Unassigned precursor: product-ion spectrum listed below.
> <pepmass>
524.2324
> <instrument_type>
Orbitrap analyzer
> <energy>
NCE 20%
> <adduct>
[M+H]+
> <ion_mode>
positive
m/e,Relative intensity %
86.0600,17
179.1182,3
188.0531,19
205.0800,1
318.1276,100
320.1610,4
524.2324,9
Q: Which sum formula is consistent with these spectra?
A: C27H33N5O4S
Q: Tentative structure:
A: Cc1ncsc1-c1ccc(CNC(=O)C2CC(O)CN2C(=O)C(NC(=O)C2(C#N)CC2)C(C)(C)C)cc1
